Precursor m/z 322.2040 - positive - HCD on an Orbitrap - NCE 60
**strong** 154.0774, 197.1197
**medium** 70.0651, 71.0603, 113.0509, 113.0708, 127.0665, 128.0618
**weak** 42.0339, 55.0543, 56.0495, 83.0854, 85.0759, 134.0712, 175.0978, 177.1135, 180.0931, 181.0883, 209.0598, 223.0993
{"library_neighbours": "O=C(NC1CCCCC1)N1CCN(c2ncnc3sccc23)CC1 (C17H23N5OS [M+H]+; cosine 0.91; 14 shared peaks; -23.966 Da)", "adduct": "[M+H]+", "formula": "C16H24FN5O", "groups": "urea, piperazine, pyrimidine, aryl fluoride", "smiles": "Cc1ncnc(N2CCN(C(=O)NC3CCCCC3)CC2)c1F", "name": "N-Cyclohexyl-4-(5-fluoro-6-methylpyrimidin-4-yl)piperazine-1-carboxamide"}
